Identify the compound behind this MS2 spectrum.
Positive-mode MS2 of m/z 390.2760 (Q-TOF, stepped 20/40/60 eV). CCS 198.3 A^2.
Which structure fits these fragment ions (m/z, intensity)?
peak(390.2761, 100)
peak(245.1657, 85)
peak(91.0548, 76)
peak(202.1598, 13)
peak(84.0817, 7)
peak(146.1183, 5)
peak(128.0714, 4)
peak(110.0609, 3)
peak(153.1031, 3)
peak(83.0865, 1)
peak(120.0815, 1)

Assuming [M+H]+, what neutral mass results? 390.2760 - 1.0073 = 389.2687 Da.
Searched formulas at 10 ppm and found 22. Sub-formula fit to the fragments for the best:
C22H35N3O3 +2.3 ppm, 100%
C20H32FN7 -4.1 ppm, 93%
C16H36N7O2P +4.9 ppm, 94%
C18H31N9O +9.2 ppm, 95%
For C22H35N3O3, m/z 146.1183 corresponds to C7H16NO2+; C18H31N9O offers no such fragment.
With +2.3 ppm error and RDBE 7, C22H35N3O3 fits the fragments better than the alternatives.
My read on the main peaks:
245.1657 C15H21N2O+, loss of C7H15NO2
202.1598 C14H20N+, loss of C8H16N2O3
146.1183 C7H16NO2+, loss of C15H20N2O
91.0548 C7H7+, loss of C15H29N3O3; benzyl/tropylium
84.0817 C5H10N+, loss of C17H26N2O3; tetrahydropyridinium (piperidine type)
Record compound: N-(1-benzyl-3,5-dimethylpiperidin-4-yl)-4-(2-hydroxyethoxy)piperidine-1-carboxamide [C22H35N3O3] CC1CN(Cc2ccccc2)CC(C)C1NC(=O)N1CCC(OCCO)CC1
